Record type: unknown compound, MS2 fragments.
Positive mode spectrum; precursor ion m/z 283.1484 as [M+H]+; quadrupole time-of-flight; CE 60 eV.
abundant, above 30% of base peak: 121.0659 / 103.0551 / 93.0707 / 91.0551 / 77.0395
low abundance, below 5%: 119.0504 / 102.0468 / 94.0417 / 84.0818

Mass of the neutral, [M+H]+ basis: 283.1484 - 1.0073 = 282.1411 Da
Formula: C14H22N2O2S, +3.3 ppm, RDBE 5 (one of 22 candidates at 10 ppm).
The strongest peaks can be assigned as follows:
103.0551 C8H7+, loss of C6H16N2O2S
102.0468 C8H6+, loss of C6H17N2O2S
93.0707 C7H9+, loss of C7H14N2O2S
91.0551 C7H7+, loss of C7H16N2O2S; benzyl/tropylium
84.0818 C5H10N+, loss of C9H13NO2S; tetrahydropyridinium (piperidine type)
77.0395 C6H5+, loss of C8H18N2O2S; phenyl
Substructure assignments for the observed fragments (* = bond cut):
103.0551 *c1ccc(C(*)C)cc1
102.0468 *c1ccc(C(*)C)cc1
77.0395 *c1ccc(*)cc1
Pretty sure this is CC(c1ccc(S(C)(=O)=O)cc1)N1CCC(N)CC1 - formula checks out as C14H22N2O2S.
